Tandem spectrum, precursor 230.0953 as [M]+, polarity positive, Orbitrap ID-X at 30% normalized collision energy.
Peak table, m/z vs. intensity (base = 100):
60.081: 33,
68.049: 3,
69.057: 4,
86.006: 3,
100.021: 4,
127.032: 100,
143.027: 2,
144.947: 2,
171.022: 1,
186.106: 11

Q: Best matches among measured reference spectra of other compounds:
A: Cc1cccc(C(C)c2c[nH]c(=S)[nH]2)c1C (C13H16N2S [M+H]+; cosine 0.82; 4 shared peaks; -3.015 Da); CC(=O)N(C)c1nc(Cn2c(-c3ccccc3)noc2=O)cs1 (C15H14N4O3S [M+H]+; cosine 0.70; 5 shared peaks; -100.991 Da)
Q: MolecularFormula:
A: C9H16N3O2S+
Q: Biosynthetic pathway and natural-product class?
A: Alkaloids / Histidine alkaloids
Q: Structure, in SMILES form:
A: C[N+](C)(C)C(Cc1c[nH]c(=S)[nH]1)C(=O)O
Q: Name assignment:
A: trimethyl-[(2S)-1-oxidanyl-1-oxidanylidene-3-(2-sulfanylidene-1,3-dihydroimidazol-4-yl)propan-2-yl]azanium
